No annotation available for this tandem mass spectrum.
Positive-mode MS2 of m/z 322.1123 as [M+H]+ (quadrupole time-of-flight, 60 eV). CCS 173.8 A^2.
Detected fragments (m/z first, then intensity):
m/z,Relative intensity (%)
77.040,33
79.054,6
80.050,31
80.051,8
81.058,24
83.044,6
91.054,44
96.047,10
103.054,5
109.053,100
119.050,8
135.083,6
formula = C16H19NO4S
smiles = COc1ccc(C(C)C)cc1S(=O)(=O)Nc1cccc(O)c1
